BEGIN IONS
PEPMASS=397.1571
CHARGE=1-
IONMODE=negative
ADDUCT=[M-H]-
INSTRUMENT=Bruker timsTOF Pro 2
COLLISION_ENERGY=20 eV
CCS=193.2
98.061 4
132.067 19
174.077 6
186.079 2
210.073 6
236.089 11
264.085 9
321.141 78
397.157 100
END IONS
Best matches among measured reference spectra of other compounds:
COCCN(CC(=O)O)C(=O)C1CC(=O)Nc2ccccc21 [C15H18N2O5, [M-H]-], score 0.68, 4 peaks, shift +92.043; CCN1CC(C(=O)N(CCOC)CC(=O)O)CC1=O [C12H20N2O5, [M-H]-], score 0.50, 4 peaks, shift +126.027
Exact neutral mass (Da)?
398.1642
Formula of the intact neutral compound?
C22H23FN2O4
Annotated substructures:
carboxylic acid, amide, methoxy, benzene ring, indole, aryl fluoride
Annotated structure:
N(C(=O)CCc1c(-c2ccc(F)cc2)[nH]c2ccccc12)C(C)(COC)C(=O)O
